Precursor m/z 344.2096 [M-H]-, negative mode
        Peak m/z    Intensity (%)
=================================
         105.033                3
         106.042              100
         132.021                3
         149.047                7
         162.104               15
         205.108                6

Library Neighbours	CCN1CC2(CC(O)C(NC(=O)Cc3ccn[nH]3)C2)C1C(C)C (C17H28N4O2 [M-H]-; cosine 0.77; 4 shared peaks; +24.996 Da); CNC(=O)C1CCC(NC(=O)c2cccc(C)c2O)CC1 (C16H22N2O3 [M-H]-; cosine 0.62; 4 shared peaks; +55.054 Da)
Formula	C18H27N5O2
Rdbe	8
Smiles	CC(C)(C)n1cc(C#N)cc1NC(=O)NCCC(=O)N1CCCCC1
Instrument	Bruker timsTOF Pro 2
Collision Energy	40 eV
Ccs	189.1
